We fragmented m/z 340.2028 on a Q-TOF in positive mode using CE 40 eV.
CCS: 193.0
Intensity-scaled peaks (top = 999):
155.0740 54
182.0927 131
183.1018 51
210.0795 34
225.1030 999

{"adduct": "[M+H]+", "neutral_mass": "339.1947", "formula": "C20H25N3O2", "smiles": "CC(NC(=O)N(C)CC1(CO)CC1)c1ccc(-c2ccncc2)cc1"}
